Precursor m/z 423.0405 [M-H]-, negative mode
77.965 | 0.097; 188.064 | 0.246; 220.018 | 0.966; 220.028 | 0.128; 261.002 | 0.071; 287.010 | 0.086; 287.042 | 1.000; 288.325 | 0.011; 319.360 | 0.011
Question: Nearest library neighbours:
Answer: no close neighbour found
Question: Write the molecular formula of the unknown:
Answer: C17H14F2N4O3S2
Question: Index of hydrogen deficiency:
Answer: 12
Question: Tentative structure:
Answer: n1(C(F)F)cc(NC(=O)c2ccccc2Sc2ccc(S(N)(=O)=O)cc2)cn1
Question: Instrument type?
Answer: Bruker timsTOF Pro 2
Question: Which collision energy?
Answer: 40 eV
Question: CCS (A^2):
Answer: 200.7
